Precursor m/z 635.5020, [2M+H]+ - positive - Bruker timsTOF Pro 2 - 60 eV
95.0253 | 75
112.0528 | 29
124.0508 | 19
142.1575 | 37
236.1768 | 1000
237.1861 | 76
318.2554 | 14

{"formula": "C19H31N3O", "smiles": "C1CCCCC1n1ccc(C(=O)N2CCC(CC(C)(C)C)C2)n1"}
